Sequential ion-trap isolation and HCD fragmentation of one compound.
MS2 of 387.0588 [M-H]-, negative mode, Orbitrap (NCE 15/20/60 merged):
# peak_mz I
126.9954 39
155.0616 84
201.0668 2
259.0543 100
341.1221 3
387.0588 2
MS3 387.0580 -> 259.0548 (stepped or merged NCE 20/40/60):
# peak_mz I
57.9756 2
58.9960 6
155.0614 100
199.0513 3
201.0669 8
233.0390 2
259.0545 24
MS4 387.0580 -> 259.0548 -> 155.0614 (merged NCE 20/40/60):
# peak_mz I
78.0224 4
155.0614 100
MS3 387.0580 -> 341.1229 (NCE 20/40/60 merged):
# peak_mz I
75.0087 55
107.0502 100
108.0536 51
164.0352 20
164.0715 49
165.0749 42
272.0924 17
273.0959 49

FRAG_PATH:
C19H16ClN2O3S- -(C6H5ClO)-> C13H11N2O2S- -(C3H4O2S)-> C10H7N2-
{"formula": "C19H17ClN2O3S", "smiles": "c1ccccc1Cc1c(O)nc(SCCOc2ccc(Cl)cc2)[nH]c1=O"}
